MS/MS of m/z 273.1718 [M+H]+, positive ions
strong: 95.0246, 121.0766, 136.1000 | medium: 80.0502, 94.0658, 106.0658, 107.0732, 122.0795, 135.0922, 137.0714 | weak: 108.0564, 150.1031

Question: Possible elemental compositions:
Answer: C7H22ClFN8 (+1.9 ppm), C15H20N4O (+3.0 ppm), C14H24O5 (+7.9 ppm), C8H17FN10 (+8.7 ppm); 11 CHNOPSFCl formulas within 10 ppm
Question: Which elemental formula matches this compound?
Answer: C15H20N4O
Question: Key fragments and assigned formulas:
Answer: 137.0714 C7H9N2O+, 136.1000 C8H12N2+, 121.0766 C7H9N2+, 106.0658 C7H8N+, 95.0246 C4H3N2O+
Question: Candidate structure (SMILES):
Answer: CC(c1ccncc1)N(C)C(=O)c1ccn(C(C)C)n1
Question: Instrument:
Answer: Bruker timsTOF Pro 2
Question: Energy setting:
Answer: 40 eV
Question: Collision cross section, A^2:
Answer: 171.5
